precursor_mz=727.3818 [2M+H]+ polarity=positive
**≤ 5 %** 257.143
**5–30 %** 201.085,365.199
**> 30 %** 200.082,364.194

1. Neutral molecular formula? C18H23F2N5O
2. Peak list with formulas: 364.194 C18H24F2N5O+
3. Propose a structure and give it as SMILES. CCc1nc(-c2ccc(C(=O)N3CCCN(CC(F)F)CC3)cc2)n[nH]1
4. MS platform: Bruker timsTOF Pro 2
5. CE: 40 eV
6. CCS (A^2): 265.2
